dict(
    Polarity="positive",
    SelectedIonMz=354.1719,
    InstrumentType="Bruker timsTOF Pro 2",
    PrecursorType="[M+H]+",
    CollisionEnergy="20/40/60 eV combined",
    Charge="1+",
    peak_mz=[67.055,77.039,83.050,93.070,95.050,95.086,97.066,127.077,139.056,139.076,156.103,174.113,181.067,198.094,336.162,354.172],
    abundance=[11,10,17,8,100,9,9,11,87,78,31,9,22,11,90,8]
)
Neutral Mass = 353.1639
Precursor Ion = C18H25FNO5+
Fragments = 336.162 C18H23FNO4+; 156.103 C8H14NO2+; 139.056 C8H8FO+
Neutral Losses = H2O (water) to 336.162
Diagnostic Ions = 77.039 = phenyl
Formula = C18H24FNO5
Rdbe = 7
Groups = carboxylic acid; amide; methoxy; benzene ring; aryl fluoride
Smiles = O=C(CCc1ccc(OC)c(F)c1)NCC(C(=O)O)C1CCOCC1
